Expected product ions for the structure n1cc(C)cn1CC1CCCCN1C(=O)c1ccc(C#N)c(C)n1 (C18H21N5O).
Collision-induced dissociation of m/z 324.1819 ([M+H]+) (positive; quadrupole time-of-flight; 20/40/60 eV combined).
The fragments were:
242.1297 100 C14H16N3O+
117.0453 61 C7H5N2+
90.0341 11 C6H4N+
145.0403 7 C8H5N2O+
214.1342 4 C13H16N3+
324.1817 3 C18H22N5O+
124.0763 2 C7H10NO+
Ion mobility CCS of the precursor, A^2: 181.5
